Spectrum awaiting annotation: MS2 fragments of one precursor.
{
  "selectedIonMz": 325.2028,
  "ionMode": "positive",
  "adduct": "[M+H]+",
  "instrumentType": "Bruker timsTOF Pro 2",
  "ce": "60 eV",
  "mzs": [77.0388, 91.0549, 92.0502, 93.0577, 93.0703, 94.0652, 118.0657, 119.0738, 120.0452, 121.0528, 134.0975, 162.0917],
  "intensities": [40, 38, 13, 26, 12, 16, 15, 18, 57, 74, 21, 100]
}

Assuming [M+H]+, what neutral mass results? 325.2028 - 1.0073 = 324.1955 Da.
With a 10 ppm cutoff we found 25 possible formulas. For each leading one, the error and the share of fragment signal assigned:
C19H24N4O +1.6 ppm, 100%
C16H25FN4O2 -1.9 ppm, 100%
C17H29N2O2P -3.5 ppm, 100%
C18H29ClN2O -4.1 ppm, 100%
C16H28N4OS -8.8 ppm, 100%
Fragment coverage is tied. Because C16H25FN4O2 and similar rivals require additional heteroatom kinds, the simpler C19H24N4O is chosen (+1.6 ppm; RDBE 10).
Peak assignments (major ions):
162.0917 C10H12NO+, loss of C9H13N3
120.0452 C7H6NO+, loss of C12H19N3
93.0577 C6H7N+, loss of C13H18N3O
91.0549 C7H7+, loss of C12H18N4O
77.0388 C6H5+, loss of C13H20N4O
Explained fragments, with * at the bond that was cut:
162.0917 *C(=O)c1cc(C)n(C2CC2)c1C
120.0452 *C(=O)c1cc(C)n(*)c1C
93.0577 *c1cc(C)n(*)c1C
Formula C19H24N4O - structure Cc1ccnc(C(NC(=O)c2cc(C)n(C3CC3)c2C)C2CC2)n1.
Configuration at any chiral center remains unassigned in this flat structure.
